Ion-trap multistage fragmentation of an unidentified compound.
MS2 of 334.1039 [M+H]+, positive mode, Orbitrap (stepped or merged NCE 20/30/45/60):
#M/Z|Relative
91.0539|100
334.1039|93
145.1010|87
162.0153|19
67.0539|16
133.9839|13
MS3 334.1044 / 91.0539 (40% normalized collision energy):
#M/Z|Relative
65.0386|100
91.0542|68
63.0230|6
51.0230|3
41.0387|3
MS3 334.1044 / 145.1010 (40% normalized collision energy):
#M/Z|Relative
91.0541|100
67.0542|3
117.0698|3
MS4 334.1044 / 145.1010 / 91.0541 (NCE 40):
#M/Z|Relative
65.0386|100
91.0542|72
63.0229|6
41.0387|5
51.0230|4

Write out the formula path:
C16H20N3OS2+, minus C9H13N3OS2 gives C7H7+
C16H20N3OS2+, minus C5H7N3OS2 gives C11H13+, minus C4H6 gives C7H7+
Molecular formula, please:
C16H19N3OS2
Compound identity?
N-[5-(ethylsulfanyl)-1,3,4-thiadiazol-2-yl]-1-phenylcyclopentanecarboxamide
Identify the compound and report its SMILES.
CCSc1nnc(NC(=O)C2(c3ccccc3)CCCC2)s1
